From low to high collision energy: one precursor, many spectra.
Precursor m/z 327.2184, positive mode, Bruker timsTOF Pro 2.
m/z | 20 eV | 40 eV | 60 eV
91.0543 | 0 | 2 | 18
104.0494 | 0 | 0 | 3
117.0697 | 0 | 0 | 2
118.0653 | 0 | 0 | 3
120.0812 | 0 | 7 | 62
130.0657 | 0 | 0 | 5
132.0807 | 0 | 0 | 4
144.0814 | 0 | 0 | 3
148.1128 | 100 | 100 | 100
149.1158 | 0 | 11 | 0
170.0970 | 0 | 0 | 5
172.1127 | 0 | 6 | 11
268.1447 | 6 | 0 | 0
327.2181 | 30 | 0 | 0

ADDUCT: [M+H]+
FRAGMENTS: 172.1127 C12H14N+; 148.1128 C10H14N+; 120.0812 C8H10N+; 91.0543 C7H7+
FORMULA: C19H26N4O
SMILES: CCN(C)C(C(=O)N1CCCC1Cn1cccn1)c1ccccc1
NAME: 2-[ethyl(methyl)amino]-2-phenyl-1-{2-[(1H-pyrazol-1-yl)methyl]pyrrolidin-1-yl}ethan-1-one
